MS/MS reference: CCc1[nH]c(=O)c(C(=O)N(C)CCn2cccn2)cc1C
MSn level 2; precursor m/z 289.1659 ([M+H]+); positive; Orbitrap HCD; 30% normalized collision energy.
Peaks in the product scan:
221.1284[1000]; 182.0811[672]; 126.1024[201]; 164.0705[115]; 58.0651[45]
